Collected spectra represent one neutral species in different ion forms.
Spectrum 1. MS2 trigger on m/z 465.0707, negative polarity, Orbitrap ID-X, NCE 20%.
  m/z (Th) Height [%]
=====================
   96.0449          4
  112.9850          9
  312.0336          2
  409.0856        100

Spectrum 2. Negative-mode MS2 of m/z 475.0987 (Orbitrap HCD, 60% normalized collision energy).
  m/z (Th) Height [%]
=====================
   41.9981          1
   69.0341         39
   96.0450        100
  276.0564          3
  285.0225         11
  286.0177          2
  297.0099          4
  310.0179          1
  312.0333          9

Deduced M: 430.1013 from 465.0707 as [M+Cl]-, 430.1005 from 475.0987 as [M+HCOO]-.
1. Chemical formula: C21H17ClF2N4O2
2. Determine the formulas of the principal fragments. from the [M+HCOO]- precursor, 96.0450 C5H6NO-, 69.0341 C4H5O-
3. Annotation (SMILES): C=CC(=O)N1CCN(c2ncnc3c(F)c(-c4c(O)cccc4F)c(Cl)cc23)CC1
